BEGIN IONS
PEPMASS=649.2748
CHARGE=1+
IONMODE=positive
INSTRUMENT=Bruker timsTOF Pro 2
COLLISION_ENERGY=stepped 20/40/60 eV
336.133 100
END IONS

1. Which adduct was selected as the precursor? [2M+Na]+
2. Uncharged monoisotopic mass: 313.1426
3. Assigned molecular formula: C17H19N3O3
4. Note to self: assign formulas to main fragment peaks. 336.133 C17H19N3NaO3+
